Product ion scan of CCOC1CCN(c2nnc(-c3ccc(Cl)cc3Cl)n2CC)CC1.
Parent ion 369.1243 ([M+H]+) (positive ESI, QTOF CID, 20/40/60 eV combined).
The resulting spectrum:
# Peak m/z	Int.
170.9643	0.06
171.9720	0.06
186.9829	0.02
211.9785	0.11
238.9896	0.03
241.0050	0.49
267.0207	0.12
269.0363	0.49
295.0519	0.21
323.0833	0.17
369.1260	1.00
